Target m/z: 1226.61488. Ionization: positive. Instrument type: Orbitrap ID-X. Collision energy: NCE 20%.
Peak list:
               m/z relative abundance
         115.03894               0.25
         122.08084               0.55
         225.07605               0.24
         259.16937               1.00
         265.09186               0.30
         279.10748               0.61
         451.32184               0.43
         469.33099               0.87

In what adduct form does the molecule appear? [M+NH4]+. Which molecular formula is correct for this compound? C57H92O27. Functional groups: ester, alcohol, glycoside. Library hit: Butyroside A. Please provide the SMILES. CC1OC(OC2C(OC(=O)C34CCC(C)(C)CC3C3=CCC5C6(C)CC(O)C(OC7OC(CO)C(O)C(O)C7O)C(C)(CO)C6C(O)CC5(C)C3(C)CC4)OCC(O)C2O)C(O)C(O)C1OC1OCC(O)C(OC2OCC(O)(CO)C2O)C1O. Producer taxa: Diploknema butyracea, Argania spinosa.
